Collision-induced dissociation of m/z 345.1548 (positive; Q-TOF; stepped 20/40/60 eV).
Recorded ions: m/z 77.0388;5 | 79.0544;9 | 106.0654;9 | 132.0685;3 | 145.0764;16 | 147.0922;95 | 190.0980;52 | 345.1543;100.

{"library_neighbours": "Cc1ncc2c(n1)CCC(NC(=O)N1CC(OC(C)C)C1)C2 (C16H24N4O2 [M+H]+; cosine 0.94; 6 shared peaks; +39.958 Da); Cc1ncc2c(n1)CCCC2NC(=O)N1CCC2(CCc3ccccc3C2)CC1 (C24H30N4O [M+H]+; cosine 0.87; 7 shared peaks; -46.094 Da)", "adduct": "[M+H]+", "neutral_mass": "344.1460", "formula": "C15H19F3N4O2", "fragments": "190.0980 C10H12N3O+, 147.0922 C9H11N2+, 145.0764 C9H9N2+, 106.0654 C7H8N+", "smiles": "COC1(C(F)(F)F)CN(C(=O)NC2CCc3nc(C)ncc3C2)C1", "name": "3-methoxy-N-(2-methyl-5,6,7,8-tetrahydroquinazolin-6-yl)-3-(trifluoromethyl)azetidine-1-carboxamide"}
